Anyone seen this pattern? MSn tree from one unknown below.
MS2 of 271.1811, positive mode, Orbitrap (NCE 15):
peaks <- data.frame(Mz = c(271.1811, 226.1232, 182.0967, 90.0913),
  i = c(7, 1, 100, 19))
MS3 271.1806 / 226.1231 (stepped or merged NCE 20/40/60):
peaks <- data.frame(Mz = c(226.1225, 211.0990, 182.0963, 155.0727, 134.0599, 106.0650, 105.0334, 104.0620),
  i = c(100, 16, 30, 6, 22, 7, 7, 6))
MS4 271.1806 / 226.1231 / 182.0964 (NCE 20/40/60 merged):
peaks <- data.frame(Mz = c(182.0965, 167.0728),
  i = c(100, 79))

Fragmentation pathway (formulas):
C17H23N2O+, minus C2H7N gives C15H16NO+, minus C2H4O gives C13H12N+
{"adduct": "[M+H]+", "formula": "C17H22N2O", "class": "Benzylethers", "smiles": "CN(C)CCOC(C)(c1ccccc1)c1ccccn1", "name": "UNII-WC177DTO9Q"}
